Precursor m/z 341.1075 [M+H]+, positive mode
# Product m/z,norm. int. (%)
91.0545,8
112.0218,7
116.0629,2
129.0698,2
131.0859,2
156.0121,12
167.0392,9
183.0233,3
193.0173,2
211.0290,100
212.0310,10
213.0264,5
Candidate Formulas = C17H16N4O2S (+2.4 ppm), C13H16N4O7 (-4.9 ppm), C13H22Cl2F4O (+5.4 ppm), C14H20N4O2S2 (-7.5 ppm); 90 CHNOPSFCl formulas within 10 ppm
Formula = C17H16N4O2S
Fragments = 167.0392 C6H7N4S+; 91.0545 C7H7+
Name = 1-benzylcyclopropyl 4-methyl-2-(4H-1,2,4-triazol-3-yl)-1,3-thiazole-5-carboxylate
Smiles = n1c(-c2nnc[nH]2)sc(C(=O)OC2(Cc3ccccc3)CC2)c1C
Instrument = Bruker timsTOF Pro 2
Collision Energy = 40 eV
Ccs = 178.7
